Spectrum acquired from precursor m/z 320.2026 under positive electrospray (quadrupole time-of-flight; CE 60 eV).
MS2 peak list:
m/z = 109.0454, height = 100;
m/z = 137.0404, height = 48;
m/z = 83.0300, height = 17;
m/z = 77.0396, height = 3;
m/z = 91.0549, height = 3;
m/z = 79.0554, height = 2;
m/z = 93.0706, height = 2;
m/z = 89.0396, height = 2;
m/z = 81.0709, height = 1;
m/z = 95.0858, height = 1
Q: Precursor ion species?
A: [M+H]+
Q: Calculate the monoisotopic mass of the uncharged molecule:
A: 319.1948
Q: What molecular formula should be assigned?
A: C19H26FNO2
Q: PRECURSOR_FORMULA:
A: C19H27FNO2+
Q: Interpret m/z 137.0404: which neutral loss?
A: C11H21NO
Q: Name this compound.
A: 2-[1-(3-fluoro-4-methylbenzoyl)pyrrolidin-2-yl]-4-methylcyclohexan-1-ol
Q: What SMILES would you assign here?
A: Cc1ccc(C(=O)N2CCCC2C2CC(C)CCC2O)cc1F
